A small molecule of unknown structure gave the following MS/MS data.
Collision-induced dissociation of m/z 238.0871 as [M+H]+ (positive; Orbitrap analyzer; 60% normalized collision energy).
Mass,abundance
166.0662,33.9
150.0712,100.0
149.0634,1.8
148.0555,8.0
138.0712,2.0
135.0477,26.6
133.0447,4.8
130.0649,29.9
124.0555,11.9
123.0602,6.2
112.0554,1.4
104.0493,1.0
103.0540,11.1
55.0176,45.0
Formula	C12H12FNO3
Smiles	C(=O)(O)CCN1C(=O)CCc2cc(F)ccc21
Name	3-(6-fluoro-2-oxo-1,2,3,4-tetrahydroquinolin-1-yl)propanoic acid
